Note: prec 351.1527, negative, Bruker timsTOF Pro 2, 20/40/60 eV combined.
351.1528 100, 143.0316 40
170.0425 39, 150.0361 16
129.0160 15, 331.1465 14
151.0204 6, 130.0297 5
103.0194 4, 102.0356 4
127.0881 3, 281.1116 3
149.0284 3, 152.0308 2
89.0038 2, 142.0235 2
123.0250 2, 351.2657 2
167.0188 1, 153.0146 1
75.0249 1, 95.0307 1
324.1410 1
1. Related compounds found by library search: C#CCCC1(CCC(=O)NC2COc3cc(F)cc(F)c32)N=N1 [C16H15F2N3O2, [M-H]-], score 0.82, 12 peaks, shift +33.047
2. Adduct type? [M-H]-
3. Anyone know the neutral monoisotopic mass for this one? 352.1598
4. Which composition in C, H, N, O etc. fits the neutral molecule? C18H22F2N2O3
5. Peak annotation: 170.0425 C8H6F2NO-, 150.0361 C8H5FNO-, 143.0316 C7H5F2O-
6. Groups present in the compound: amide, benzene ring, piperidine, aryl fluoride
7. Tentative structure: c12cc(F)cc(F)c1C(NC(=O)C1CCN(C(=O)CCC)CC1)CO2
